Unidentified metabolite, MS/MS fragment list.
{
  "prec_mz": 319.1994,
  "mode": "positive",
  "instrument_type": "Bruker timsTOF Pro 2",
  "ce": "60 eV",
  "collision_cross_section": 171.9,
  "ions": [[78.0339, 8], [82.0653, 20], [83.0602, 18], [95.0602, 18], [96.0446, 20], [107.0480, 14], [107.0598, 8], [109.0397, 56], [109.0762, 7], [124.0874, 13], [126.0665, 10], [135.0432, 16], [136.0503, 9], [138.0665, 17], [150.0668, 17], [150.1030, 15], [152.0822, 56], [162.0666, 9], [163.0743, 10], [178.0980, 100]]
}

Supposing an [M+H]+ ion, M works out to 319.1994 - 1.0073 = 318.1921 Da.
Exam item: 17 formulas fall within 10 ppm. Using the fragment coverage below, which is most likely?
C16H25F3N2O +0.7 ppm, 100%
C14H22N8O +1.5 ppm, 100%
C11H23FN8O2 -2.1 ppm, 73%
C12H27N6O2P -3.7 ppm, 69%
C18H26N2O3 -7.0 ppm, 100%
The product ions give C14H22N8O and C18H26N2O3 the same support; formula: C14H22N8O (+1.5 ppm, RDBE 8).
Fragment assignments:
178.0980 C9H12N3O+, loss of C5H11N5
152.0822 C7H10N3O+, loss of C7H13N5
150.0668 C7H8N3O+, loss of C7H15N5
109.0397 C5H5N2O+, loss of C9H18N6
95.0602 C5H7N2+, loss of C9H16N6O
83.0602 C4H7N2+, loss of C10H16N6O
82.0653 C5H8N+, loss of C9H15N7O
Matched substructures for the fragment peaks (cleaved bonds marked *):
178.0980 *CCN(CC*)c1nccc(OC)n1
109.0397 *c1nccc(OC)n1
95.0602 *CN1CCN(*)CC1
83.0602 *N1CCN(*)CC1
ID: CCCn1nnnc1CN1CCN(c2nccc(OC)n2)CC1  FORMULA: C14H22N8O
